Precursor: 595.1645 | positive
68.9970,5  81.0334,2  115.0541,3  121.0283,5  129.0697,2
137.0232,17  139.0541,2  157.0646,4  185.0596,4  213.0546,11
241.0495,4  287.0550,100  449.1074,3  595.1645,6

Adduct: [M]+
Formula: C27H31O15+
Fragments: 287.0550 C15H11O6+; 241.0495 C14H9O4+; 137.0232 C7H5O3+; 121.0283 C7H5O2+; 68.9970 C3HO2+
Np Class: Shikimates and Phenylpropanoids; Flavonoids
Smiles: CC1OC(OCC2OC(Oc3cc4c(O)cc(O)cc4[o+]c3-c3ccc(O)c(O)c3)C(O)C(O)C2O)C(O)C(O)C1O
Name: Cyanidin 3-O-rutinoside
Reported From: Prunus avium, Rubus idaeus and 81 more
Instrument: Orbitrap ID-X, MSn scans merged into one pseudo-MS2
Collision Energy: merged NCE 20/30/40/60
